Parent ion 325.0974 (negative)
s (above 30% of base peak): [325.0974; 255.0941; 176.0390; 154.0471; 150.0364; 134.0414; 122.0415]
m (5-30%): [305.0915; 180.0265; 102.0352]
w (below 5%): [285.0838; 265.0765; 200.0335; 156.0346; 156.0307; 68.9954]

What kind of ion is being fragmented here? [M-H]-. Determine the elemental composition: C16H14F4N2O. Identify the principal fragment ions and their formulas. 150.0364 C8H5FNO-, 134.0414 C8H5FN-, 122.0415 C7H5FN-. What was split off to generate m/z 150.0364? C8H8F3N. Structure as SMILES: c1cccc(C(NC(=O)NCc2ccc(F)cc2)C(F)(F)F)c1. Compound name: 3-[(4-fluorophenyl)methyl]-1-(2,2,2-trifluoro-1-phenylethyl)urea. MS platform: Bruker timsTOF Pro 2. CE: 20 eV. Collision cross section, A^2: 170.7.
